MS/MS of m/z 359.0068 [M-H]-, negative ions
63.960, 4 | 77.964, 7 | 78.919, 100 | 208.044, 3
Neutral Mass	360.0143
Formula	C13H17BrN2O3S
Fragments	78.919 Br-; 77.964 NO2S-
Name	2-[1-(2-bromo-3-methylbenzenesulfonamido)cyclobutyl]acetamide
Smiles	Cc1cccc(S(=O)(=O)NC2(CC(N)=O)CCC2)c1Br
Instrument	Bruker timsTOF Pro 2
Collision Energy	60 eV
Ccs	168.2
